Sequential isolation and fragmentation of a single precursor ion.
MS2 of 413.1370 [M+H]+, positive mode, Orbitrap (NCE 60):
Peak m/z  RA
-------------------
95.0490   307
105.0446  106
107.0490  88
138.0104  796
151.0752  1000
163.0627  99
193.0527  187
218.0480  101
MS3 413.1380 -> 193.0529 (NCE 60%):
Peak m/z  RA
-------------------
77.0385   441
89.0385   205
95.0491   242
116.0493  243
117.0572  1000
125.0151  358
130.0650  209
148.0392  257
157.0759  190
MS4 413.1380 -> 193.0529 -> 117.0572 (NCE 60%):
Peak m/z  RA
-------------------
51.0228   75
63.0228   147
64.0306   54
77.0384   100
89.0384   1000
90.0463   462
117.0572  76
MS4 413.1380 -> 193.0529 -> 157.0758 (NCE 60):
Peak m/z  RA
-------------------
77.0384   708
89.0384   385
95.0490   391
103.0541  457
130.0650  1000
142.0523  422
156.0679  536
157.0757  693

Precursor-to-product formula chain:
C21H22ClN4O3+ -(C11H12N2O3)-> C10H10ClN2+ -(C2H3ClN)-> C8H7N+
C21H22ClN4O3+ -(C11H12N2O3)-> C10H10ClN2+ -(ClH)-> C10H9N2+
- Elemental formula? C21H21ClN4O3
- Deduced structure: c1cc(OC)c(OC)cc1CC(=O)NN=Cc1c(C)nn(-c2ccccc2)c1Cl
